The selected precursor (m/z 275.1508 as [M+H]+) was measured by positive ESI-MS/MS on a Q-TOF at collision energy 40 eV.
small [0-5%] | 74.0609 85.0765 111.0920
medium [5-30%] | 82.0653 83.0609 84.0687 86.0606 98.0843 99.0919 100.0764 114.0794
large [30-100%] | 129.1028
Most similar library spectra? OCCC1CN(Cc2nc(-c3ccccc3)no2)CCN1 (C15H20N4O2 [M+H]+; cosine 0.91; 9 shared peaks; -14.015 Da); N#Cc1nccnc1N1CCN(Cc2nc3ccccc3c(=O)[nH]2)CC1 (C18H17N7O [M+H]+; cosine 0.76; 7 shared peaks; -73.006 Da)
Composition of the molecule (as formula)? C14H18N4O2
Write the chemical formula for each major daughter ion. 129.1028 C6H13N2O+, 99.0919 C5H11N2+, 98.0843 C5H10N2+
Unsaturation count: 8
What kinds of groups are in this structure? alcohol; secondary amine; tertiary amine; benzene ring; piperazine
Compound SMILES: OCC1CNCCN1Cc1nc(-c2ccccc2)no1
